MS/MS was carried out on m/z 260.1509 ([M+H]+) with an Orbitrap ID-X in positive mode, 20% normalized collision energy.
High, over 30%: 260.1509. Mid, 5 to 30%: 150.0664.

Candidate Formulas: C13H17N5O (+1.2 ppm), C13H25NS2 (+3.0 ppm), C10H18FN5O2 (-3.2 ppm)
Formula: C13H17N5O
Precursor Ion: C13H18N5O+
Fragments: 150.0664 C7H8N3O+
Smiles: CNc1ccc(NC(=O)c2c(C)nn(C)c2C)cn1
